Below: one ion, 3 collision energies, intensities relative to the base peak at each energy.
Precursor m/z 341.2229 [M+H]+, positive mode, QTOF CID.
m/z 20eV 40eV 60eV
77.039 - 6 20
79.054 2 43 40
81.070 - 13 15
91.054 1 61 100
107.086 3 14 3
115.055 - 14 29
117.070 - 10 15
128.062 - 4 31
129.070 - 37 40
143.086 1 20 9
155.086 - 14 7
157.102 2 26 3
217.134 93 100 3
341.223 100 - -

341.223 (C21H29N2O2+) rules the low-energy spectrum, and 91.054 (C7H7+) rules the high-energy one.
{"fragments": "217.134 C13H17N2O+; 157.102 C12H13+; 155.086 C12H11+; 143.086 C11H11+; 129.070 C10H9+; 128.062 C10H8+; 117.070 C9H9+; 115.055 C9H7+", "formula": "C21H28N2O2", "smiles": "O1CCC(NC(=O)N2CC3CC(c4ccccc4)C3C2)C12CCCC2"}
